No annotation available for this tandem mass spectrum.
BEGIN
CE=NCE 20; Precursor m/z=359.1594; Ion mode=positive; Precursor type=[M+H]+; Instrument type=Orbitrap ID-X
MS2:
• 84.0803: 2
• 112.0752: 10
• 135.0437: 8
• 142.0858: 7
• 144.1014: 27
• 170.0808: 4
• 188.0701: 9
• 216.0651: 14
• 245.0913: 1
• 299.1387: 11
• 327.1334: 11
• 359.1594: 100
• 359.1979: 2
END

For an [M+H]+ ion, the uncharged species has mass 359.1594 - 1.0073 = 358.1521 Da.
35 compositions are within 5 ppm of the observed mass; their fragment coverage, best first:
C17H24F2N2O2S -1.5 ppm, 100%
C19H22N2O5 -2.1 ppm, 100%
C10H24FN6O5P -2.4 ppm, 93%
Candidate C19H22N2O5 preferred (-2.1 ppm, RDBE 10); candidates such as C17H24F2N2O2S achieve the same coverage only with more heteroatom kinds.
Proposed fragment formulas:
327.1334 C18H19N2O4+, loss of methanol (CH4O)
299.1387 C17H19N2O3+, loss of C2H4O2
216.0651 C12H10NO3+, loss of C7H13NO2
188.0701 C11H10NO2+, loss of C8H13NO3
170.0808 C8H12NO3+, loss of C11H11NO2
144.1014 C7H14NO2+, loss of C12H9NO3
142.0858 C7H12NO2+, loss of C12H11NO3
135.0437 C8H7O2+, loss of C11H16N2O3
112.0752 C6H10NO+, loss of C13H13NO4
The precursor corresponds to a C19H22N2O5 species with structure c1cc(-c2cc(CC(=O)N3CCC(C(=O)OC)CC3)no2)ccc1OC.
